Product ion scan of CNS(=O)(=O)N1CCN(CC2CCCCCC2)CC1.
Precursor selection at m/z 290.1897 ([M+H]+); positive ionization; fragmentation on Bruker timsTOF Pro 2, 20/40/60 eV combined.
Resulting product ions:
mz,intensity,formula
197.202,999,C12H25N2+
259.148,179,C12H23N2O2S+
290.190,165,C13H28N3O2S+
87.092,109,C4H11N2+
99.092,75,C5H11N2+
69.070,75,C5H9+
195.186,35,C12H23N2+
111.117,28,C8H15+
